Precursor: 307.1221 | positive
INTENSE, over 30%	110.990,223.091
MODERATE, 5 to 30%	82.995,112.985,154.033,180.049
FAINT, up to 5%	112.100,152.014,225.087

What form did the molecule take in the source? [M+H]+. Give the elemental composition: C14H18N4O2S. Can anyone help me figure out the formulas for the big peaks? 223.091 C11H15N2OS+; 180.049 C9H10NOS+; 110.990 C5H3OS+. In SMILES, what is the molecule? Cc1nnc(C(C)N2CCN(C(=O)c3ccsc3)CC2)o1. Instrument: Bruker timsTOF Pro 2. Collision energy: stepped 20/40/60 eV. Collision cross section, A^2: 172.1.
